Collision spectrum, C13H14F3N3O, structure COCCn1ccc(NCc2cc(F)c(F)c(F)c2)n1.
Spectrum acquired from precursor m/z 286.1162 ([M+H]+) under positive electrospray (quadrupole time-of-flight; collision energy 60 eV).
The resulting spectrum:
[69.0449,4]
[75.0046,3]
[75.0232,4]
[79.0289,2]
[81.0447,4]
[83.0482,26]
[94.0402,3]
[95.0112,2]
[95.0293,13]
[96.0559,23]
[108.0558,4]
[109.0634,5]
[119.0106,13]
[125.0202,38]
[145.0263,100]
CCS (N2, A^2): 156.9
